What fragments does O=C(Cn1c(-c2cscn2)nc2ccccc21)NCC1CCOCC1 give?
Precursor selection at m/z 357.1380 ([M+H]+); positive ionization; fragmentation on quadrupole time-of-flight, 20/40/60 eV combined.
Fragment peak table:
(357.140 | 999) C18H21N4O2S+;
(242.040 | 74) C12H8N3OS+;
(214.045 | 868) C11H8N3S+;
(202.044 | 187) C10H8N3S+;
(187.033 | 166);
(175.033 | 29);
(170.072 | 29) C10H8N3+;
(143.061 | 27) C9H7N2+;
(129.046 | 56) C8H5N2+
